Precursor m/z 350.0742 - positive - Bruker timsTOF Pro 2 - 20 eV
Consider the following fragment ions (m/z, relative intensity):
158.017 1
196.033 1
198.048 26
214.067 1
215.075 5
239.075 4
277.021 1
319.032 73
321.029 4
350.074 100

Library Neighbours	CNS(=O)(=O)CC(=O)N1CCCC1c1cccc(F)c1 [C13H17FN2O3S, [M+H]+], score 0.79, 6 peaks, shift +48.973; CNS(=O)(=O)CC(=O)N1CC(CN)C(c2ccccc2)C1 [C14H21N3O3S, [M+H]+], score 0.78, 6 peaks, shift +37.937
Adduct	[M+H]+
Neutral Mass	349.0663
Formula	C13H17ClFN3O3S
Fragments	319.032 C12H13ClFN2O3S+, 239.075 C12H13ClFN2+, 215.075 C10H13ClFN2+, 198.048 C10H10ClFN+
Neutral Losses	CH5N (methylamine) to 319.032
Groups	amide; aniline nitrogen; sulfonamide; benzene ring; pyrrolidine; aryl fluoride; aryl chloride
Smiles	CNS(=O)(=O)CC(=O)NC1CCN(c2ccc(F)c(Cl)c2)C1
